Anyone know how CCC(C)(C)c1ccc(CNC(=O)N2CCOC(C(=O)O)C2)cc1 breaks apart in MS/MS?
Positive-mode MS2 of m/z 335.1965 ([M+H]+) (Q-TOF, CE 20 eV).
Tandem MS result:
86.061, 14 C4H8NO+
130.050, 4 C5H8NO3+
132.066, 100 C5H10NO3+
158.045, 6 C6H8NO4+
161.133, 37 C12H17+
187.072, 12 C7H11N2O4+
289.192, 5 C17H25N2O2+
292.192, 2
335.197, 46 C18H27N2O4+
Collision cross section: 254.8
